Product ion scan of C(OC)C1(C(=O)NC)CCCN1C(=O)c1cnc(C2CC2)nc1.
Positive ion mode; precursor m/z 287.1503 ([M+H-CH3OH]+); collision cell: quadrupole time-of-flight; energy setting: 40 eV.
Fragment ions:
>30% at m/z 119.061; 147.056.
5-30% at m/z 92.050.
<5% at m/z 65.038; 82.063; 93.045; 120.056; 133.102; 244.111; 287.147.
Collision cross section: 168.9
